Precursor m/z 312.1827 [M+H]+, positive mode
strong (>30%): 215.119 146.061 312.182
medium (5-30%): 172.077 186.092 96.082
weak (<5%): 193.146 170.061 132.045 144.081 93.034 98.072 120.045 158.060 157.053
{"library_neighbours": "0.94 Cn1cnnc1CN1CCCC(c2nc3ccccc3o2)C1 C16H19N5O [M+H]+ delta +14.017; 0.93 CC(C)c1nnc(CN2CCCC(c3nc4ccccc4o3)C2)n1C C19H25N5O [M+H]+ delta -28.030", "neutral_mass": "311.1746", "candidate_formulas": "C9H23ClFN9 (+1.7 ppm), C17H21N5O (+2.6 ppm), C11H26ClN5O3 (+9.7 ppm); 20 CHNOPSFCl formulas within 10 ppm", "formula": "C17H21N5O", "groups": "tertiary amine, benzene ring, piperidine", "smiles": "CCn1ncnc1CN1CCCC(c2nc3ccccc3o2)C1", "name": "2-{1-[(1-ethyl-1H-1,2,4-triazol-5-yl)methyl]piperidin-3-yl}-1,3-benzoxazole", "instrument": "Bruker timsTOF Pro 2", "collision_energy": "stepped 20/40/60 eV", "ccs": "169.7"}
